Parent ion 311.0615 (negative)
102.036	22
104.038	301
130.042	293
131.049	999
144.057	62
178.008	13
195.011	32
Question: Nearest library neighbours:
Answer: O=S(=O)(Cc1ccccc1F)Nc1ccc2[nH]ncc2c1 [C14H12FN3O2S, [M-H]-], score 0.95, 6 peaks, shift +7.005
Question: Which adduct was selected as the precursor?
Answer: [M-H]-
Question: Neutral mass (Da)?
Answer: 312.0681
Question: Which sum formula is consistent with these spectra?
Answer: C15H12N4O2S
Question: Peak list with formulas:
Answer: 195.011 C7H5N3O2S-, 130.042 C7H4N3-
Question: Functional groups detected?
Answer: aniline nitrogen; nitrile; sulfonamide; benzene ring; pyrazole
Question: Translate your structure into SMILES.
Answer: N#Cc1ccccc1CS(=O)(=O)Nc1ccc2[nH]ncc2c1
Question: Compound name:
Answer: 1-(2-cyanophenyl)-N-(1H-indazol-5-yl)methanesulfonamide
Question: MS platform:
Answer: Bruker timsTOF Pro 2
Question: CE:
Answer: 40 eV
Question: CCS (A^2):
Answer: 169.1
